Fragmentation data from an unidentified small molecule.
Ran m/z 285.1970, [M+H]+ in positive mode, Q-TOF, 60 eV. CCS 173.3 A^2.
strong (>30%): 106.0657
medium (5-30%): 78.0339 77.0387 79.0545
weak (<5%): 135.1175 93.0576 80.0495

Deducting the [M+H]+ adduct from the precursor gives 285.1970 - 1.0073 = 284.1897 Da.
11 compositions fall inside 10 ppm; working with C18H24N2O (+3.0 ppm; RDBE 8).
Interpretation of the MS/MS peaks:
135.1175 C10H15+, loss of C8H10N2O
106.0657 C7H8N+, loss of C11H17NO
79.0545 C6H7+, loss of C12H18N2O
78.0339 C5H4N+, loss of C13H21NO
77.0387 C6H5+, loss of C12H20N2O
Solution: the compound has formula C18H24N2O and SMILES O=C(NCCc1cccnc1)C12CC3CC(CC(C3)C1)C2.
